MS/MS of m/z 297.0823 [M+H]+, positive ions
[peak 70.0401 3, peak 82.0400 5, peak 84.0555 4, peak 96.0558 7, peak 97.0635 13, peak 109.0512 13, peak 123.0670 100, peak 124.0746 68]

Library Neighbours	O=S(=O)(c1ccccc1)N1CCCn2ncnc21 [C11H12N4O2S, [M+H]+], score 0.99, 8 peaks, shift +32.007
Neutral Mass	296.0743
Candidate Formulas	C10H16O10 (+2.3 ppm), C12H13FN4O2S (+2.4 ppm), C8H13FN4O7 (-6.1 ppm); 51 CHNOPSFCl formulas within 10 ppm
Formula	C12H13FN4O2S
Fragments	123.0670 C5H7N4+; 109.0512 C4H5N4+; 96.0558 C4H6N3+; 84.0555 C3H6N3+; 82.0400 C3H4N3+; 70.0401 C2H4N3+
Smiles	Cc1ccc(F)cc1S(=O)(=O)N1CCCn2ncnc21
Instrument	Bruker timsTOF Pro 2
Collision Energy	40 eV
Ccs	158.1
